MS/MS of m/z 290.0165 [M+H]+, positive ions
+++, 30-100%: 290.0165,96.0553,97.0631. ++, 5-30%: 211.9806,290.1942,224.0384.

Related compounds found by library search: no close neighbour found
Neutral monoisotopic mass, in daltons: 289.0088
Which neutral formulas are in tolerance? C7H12FNO6S2 (+0.7 ppm), C10H9ClFN3O2S (+1.5 ppm), C8H11ClF2NO4P (+3.4 ppm), C10H11NO5S2 (+4.7 ppm); 26 CHNOPSFCl formulas within 5 ppm
Provide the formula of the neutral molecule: C10H9ClFN3O2S
What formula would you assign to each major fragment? 97.0631 C4H7N3+, 96.0553 C4H6N3+
Output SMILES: Cn1ccc(NS(=O)(=O)c2cccc(Cl)c2F)n1
MS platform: Orbitrap ID-X
Which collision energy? NCE 20%
